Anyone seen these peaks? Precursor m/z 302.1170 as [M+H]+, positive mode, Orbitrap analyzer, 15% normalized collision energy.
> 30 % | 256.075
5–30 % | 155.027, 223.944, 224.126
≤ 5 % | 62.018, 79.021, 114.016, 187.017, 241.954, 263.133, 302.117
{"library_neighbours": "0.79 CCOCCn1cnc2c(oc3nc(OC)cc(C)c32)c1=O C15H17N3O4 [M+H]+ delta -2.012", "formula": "C12H19N3O4S", "fragments": "256.075 C10H14N3O3S+", "smiles": "CCOC(=O)c1c(S(=O)(=O)N2CCCC2)nn(C)c1C"}
